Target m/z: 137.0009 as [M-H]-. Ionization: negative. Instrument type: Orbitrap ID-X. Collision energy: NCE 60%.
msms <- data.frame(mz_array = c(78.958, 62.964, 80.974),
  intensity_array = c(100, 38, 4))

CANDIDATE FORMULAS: C3H7O4P (-0.1 ppm), C4H7ClO3 (-1.4 ppm)
FORMULA: C3H7O4P
FRAGMENTS: 80.974 H2O3P-, 78.958 O3P-, 62.964 O2P-
SMILES: CC1OC1P(=O)(O)O
NAME: Fosfomycin
REPORTED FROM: Streptomyces wedmorensis, Streptomyces fradiae, among others
